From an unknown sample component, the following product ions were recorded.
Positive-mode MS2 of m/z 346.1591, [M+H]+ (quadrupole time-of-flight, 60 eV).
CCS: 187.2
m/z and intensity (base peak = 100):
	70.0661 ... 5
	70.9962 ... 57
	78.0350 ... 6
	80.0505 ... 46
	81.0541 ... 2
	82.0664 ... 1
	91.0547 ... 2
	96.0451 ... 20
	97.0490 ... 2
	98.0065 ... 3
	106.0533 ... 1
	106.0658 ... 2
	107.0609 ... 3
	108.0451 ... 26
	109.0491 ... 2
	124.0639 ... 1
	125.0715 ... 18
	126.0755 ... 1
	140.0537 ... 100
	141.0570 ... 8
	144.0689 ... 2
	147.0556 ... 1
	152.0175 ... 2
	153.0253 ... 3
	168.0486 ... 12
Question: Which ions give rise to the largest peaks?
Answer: 140.0537 C7H10NS+; 125.0715 C6H9N2O+; 108.0451 C6H6NO+; 96.0451 C5H6NO+; 80.0505 C5H6N+
Question: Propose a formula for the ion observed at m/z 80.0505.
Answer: C5H6N+
Question: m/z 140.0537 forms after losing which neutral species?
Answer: C11H14N2O2
Question: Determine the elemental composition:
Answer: C18H23N3O2S
Question: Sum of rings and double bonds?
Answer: 9
Question: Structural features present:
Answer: amide, pyridine, thiazole
Question: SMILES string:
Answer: CC(C)c1nc(CC(=O)NCc2ccnc(OCC3CC3)c2)cs1
Question: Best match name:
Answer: N-{[2-(cyclopropylmethoxy)pyridin-4-yl]methyl}-2-[2-(propan-2-yl)-1,3-thiazol-4-yl]acetamide
